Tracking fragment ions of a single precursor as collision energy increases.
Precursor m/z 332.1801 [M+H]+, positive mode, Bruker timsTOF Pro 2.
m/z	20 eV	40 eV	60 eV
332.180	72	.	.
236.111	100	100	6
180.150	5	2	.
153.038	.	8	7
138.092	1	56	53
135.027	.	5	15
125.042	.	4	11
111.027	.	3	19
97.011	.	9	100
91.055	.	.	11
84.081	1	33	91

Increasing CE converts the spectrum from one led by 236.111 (C13H18NOS+) to one led by 97.011 (C5H5S+).
{"fragments": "236.111 C13H18NOS+, 138.092 C8H12NO+, 135.027 C8H7S+, 125.042 C7H9S+, 111.027 C6H7S+, 97.011 C5H5S+, 84.081 C5H10N+", "formula": "C18H25N3OS", "smiles": "Cc1cc(C)n(CC2CCCN2C(=O)CCCc2cccs2)n1"}
